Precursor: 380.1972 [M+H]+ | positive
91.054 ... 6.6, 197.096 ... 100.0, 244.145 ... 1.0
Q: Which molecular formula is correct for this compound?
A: C22H25N3O3
Q: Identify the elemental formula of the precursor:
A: C22H26N3O3+
Q: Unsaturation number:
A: 12
Q: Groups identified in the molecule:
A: lactam, methoxy, urea, benzene ring, piperazine
Q: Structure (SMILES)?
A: COc1ccccc1C(NC(=O)N1CCN(C2CC2)C(=O)C1)c1ccccc1
Q: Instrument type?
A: Orbitrap ID-X
Q: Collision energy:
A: 15% (normalized)
